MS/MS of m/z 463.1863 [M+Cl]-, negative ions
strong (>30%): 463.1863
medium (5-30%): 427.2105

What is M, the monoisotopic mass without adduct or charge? 428.2172
Candidate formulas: C21H28N6O4 (-0.7 ppm), C18H32ClF3N4O2 (+0.7 ppm), C18H34F2N2O5S (+2.9 ppm), C18H29FN6O5 (-3.4 ppm); 61 CHNOPSFCl formulas within 5 ppm
So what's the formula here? C21H28N6O4
Please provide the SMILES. CNC(=O)Cn1nc(NC(=O)NC(C)c2ccc(OCC(=O)NC3CC3)cc2)cc1C
Which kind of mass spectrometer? Orbitrap ID-X
CE: 15% (normalized)
